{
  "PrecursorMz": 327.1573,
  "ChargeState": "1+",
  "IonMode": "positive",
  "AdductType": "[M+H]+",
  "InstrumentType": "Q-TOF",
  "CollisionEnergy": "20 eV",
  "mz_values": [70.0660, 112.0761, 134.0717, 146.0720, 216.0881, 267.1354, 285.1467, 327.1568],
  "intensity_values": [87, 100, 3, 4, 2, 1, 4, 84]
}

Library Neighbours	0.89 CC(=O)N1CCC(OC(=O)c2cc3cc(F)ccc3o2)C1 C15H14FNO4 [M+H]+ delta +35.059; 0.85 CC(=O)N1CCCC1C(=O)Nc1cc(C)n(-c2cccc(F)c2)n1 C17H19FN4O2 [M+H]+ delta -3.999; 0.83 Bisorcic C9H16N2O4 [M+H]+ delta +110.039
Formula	C16H18N6O2
Fragments	285.1467 C14H17N6O+; 112.0761 C6H10NO+; 70.0660 C4H8N+
Diagnostic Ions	70.0660 = pyrrolinium (proline/pyrrolidine immonium)
Smiles	c1(Cn2ncc3cc(C)cnc32)nc(C2CCCN2C(C)=O)no1
